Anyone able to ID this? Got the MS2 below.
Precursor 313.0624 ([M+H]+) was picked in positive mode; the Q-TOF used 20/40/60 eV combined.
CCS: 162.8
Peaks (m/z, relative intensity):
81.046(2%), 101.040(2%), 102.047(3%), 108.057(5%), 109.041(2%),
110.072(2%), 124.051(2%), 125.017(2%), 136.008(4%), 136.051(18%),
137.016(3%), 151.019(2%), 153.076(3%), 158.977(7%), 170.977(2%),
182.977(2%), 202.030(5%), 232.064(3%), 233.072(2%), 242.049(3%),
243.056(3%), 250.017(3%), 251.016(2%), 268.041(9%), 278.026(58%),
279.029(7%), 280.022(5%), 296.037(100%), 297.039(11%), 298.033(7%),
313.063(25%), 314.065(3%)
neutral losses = H3N (ammonia) to 296.037, CH3NO (formamide (or NH3 + CO)) to 268.041
formula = C13H14Cl2N4O
smiles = Cn1cc(C(N)=O)c(NCCc2cc(Cl)cc(Cl)c2)n1
